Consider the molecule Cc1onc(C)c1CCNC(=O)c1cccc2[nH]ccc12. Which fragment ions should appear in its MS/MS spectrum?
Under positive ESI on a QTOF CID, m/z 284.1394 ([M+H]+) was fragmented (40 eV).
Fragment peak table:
peaks = [
    (82.066, 18, "C5H8N+"),
    (89.040, 6),
    (116.050, 96, "C8H6N+"),
    (118.066, 9, "C8H8N+"),
    (124.077, 8, "C7H10NO+"),
    (144.045, 100, "C9H6NO+")
]
Collision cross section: 165.5
